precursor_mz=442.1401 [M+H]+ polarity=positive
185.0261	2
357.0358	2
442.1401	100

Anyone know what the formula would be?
C20H22F3N3O3S
Candidate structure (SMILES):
COc1ccc(S(=O)(=O)N2CC3CN(c4ccc(C(F)(F)F)cn4)CC3C2)cc1C
Instrument:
Orbitrap ID-X
Collision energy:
NCE 20
